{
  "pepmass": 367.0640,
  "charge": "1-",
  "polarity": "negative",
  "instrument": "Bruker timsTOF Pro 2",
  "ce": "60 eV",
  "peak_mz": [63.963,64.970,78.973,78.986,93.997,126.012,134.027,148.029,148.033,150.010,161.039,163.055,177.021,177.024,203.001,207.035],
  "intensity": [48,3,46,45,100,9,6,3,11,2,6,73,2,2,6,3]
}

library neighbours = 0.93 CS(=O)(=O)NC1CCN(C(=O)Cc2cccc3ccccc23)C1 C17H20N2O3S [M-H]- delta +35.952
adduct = [M-H]-
formula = C15H17ClN4O3S
rdbe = 9
smiles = CS(=O)(=O)NC1CCN(C(=O)c2cnn(-c3ccc(Cl)cc3)c2)C1
name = N-{1-[1-(4-chlorophenyl)-1H-pyrazole-4-carbonyl]pyrrolidin-3-yl}methanesulfonamide
